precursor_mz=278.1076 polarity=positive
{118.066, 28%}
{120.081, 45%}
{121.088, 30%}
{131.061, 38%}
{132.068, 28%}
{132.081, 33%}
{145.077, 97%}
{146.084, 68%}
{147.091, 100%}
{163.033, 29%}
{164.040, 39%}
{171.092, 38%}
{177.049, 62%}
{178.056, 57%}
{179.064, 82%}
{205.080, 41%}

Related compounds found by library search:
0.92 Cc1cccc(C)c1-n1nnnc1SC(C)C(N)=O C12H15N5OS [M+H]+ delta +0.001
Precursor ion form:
[M+H]+
Monoisotopic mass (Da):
277.0997
Formula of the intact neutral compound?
C12H15N5OS
Putative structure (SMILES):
Cc1ccc(-n2nnnc2SC(C)C(N)=O)c(C)c1
MS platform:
Bruker timsTOF Pro 2
Energy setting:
40 eV
CCS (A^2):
160.8
